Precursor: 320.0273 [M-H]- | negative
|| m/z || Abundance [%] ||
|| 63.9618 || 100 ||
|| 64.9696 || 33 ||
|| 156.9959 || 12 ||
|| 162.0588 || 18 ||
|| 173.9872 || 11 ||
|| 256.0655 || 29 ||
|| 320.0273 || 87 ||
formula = C13H17Cl2NO2S
precursor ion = C13H16Cl2NO2S-
fragments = 162.0588 C6H12NO2S-, 64.9696 HO2S-, 63.9618 O2S-
rdbe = 5
smiles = Cc1cc(Cl)c(Cl)cc1S(=O)(=O)NC1CCCCC1
name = 4,5-dichloro-N-cyclohexyl-2-methylbenzenesulfonamide
instrument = Orbitrap ID-X
collision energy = NCE 45
